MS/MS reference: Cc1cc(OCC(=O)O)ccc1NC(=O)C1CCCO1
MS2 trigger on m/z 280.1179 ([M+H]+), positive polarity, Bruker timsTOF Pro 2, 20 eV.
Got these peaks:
{280.119, 49.9} "C14H18NO5+"
{262.109, 5.5} "C14H16NO4+"
{234.113, 3.5} "C13H16NO3+"
{220.063, 2.9} "C11H10NO4+"
{182.082, 92.5} "C9H12NO3+"
{180.066, 2.5} "C9H10NO3+"
{71.050, 100.0} "C4H7O+"
CCS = 166.5
